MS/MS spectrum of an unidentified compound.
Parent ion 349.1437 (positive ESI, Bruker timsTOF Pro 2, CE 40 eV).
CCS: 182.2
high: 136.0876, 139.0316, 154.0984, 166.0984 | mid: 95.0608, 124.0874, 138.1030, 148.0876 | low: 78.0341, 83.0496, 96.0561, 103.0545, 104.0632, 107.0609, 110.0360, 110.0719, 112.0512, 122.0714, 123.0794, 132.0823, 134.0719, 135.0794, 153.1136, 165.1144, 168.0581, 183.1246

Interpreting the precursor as [M+H]+ gives M = 349.1437 - 1.0073, i.e. 348.1364 Da.
Elemental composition C17H21ClN4O2 (+3.2 ppm, RDBE 9), picked from 82 formulas within 10 ppm.
What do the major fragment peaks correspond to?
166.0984 C8H12N3O+, loss of C9H10ClNO
154.0984 C7H12N3O+, loss of C10H10ClNO
148.0876 C8H10N3+, loss of C9H12ClNO2
139.0316 C8H8Cl+, loss of C9H14N4O2
138.1030 C7H12N3+, loss of C10H10ClNO2
136.0876 C7H10N3+, loss of C10H12ClNO2
124.0874 C6H10N3+, loss of C11H12ClNO2
Cleavage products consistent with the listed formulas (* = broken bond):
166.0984 *CC1CCOC1c1nnc(C)[nH]1
154.0984 *C1CCOC1c1nnc(C)[nH]1
139.0316 *Cc1ccc(C)cc1Cl
Match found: C17H21ClN4O2 / Cc1ccc(CC(=O)NCC2CCOC2c2nnc(C)[nH]2)c(Cl)c1
